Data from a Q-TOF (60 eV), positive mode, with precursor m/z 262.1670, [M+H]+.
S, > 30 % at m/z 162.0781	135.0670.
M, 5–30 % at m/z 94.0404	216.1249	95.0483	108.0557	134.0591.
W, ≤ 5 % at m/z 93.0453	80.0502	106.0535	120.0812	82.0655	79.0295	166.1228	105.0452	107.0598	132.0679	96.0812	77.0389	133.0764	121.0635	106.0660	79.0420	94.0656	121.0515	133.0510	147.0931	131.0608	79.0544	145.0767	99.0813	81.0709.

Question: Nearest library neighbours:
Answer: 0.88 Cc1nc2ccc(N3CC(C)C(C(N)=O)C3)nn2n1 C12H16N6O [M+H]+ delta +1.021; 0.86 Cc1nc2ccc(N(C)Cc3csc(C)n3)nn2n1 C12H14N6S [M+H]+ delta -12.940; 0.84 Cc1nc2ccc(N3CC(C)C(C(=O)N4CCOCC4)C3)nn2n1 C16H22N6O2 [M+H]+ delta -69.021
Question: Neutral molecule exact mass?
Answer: 261.1590
Question: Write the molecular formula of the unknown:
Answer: C13H19N5O
Question: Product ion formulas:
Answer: 216.1249 C11H14N5+, 162.0781 C7H8N5+, 135.0670 C6H7N4+
Question: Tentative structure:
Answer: C1N(c2ccc3nc(C)nn3n2)CCC1(C)COC
